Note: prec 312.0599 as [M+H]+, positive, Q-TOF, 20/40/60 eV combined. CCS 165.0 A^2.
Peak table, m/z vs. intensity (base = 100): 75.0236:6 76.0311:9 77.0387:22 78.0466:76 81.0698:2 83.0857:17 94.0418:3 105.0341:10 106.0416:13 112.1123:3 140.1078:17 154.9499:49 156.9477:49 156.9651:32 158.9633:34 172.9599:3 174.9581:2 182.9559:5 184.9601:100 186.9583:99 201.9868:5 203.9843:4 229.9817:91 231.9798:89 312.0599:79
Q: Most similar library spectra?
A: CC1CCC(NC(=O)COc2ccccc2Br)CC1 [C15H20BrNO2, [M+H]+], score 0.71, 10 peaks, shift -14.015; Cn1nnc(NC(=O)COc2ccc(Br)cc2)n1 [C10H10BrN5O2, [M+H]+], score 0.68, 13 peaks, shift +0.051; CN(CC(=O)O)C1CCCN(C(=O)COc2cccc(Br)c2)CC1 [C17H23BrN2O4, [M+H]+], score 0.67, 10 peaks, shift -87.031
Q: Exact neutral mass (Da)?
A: 311.0521
Q: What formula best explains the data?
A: C14H18BrNO2
Q: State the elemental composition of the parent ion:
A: C14H19BrNO2+
Q: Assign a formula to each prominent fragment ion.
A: 229.9817 C8H9BrNO2+; 184.9601 C7H6BrO+; 156.9651 C6H6Br+; 154.9499 C6H4Br+; 78.0466 C6H6+
Q: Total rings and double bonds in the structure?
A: 6
Q: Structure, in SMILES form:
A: O=C(COc1ccccc1Br)NC1CCCCC1
